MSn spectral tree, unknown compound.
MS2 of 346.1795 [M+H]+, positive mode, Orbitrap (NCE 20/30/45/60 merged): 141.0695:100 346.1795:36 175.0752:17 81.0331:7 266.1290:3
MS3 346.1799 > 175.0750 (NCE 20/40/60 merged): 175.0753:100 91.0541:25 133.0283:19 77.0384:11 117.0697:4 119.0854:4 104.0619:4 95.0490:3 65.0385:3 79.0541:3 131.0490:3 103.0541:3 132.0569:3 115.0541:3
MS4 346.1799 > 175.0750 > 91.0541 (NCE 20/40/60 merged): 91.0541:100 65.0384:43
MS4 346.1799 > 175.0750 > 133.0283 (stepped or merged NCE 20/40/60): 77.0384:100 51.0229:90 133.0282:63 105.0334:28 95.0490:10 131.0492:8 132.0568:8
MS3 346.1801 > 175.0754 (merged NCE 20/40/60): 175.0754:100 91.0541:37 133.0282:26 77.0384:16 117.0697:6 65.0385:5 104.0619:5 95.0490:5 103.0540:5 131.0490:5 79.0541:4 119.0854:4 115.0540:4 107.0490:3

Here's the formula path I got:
C23H24NO2+ -(C12H13N)-> C11H11O2+ -(C4H4O2)-> C7H7+
C23H24NO2+ -(C12H13N)-> C11H11O2+ -(C3H6)-> C8H5O2+
{"formula": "C23H23NO2", "smiles": "CN(Cc1cccc2ccccc12)C(=O)c1ccc2c(c1)CC(C)(C)O2"}
